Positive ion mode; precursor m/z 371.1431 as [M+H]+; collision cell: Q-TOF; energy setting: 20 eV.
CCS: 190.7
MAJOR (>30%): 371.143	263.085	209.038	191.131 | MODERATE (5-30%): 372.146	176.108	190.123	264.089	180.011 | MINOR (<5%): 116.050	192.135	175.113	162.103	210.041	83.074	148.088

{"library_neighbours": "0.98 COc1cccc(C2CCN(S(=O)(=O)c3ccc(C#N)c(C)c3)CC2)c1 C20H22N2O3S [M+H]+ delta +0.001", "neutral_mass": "370.1351", "formula": "C20H22N2O3S", "precursor_ion": "C20H23N2O3S+", "rdbe": "11", "name": "4-{[4-(3-methoxyphenyl)piperidin-1-yl]sulfonyl}-3-methylbenzonitrile", "smiles": "COc1cccc(C2CCN(S(=O)(=O)c3ccc(C#N)cc3C)CC2)c1"}
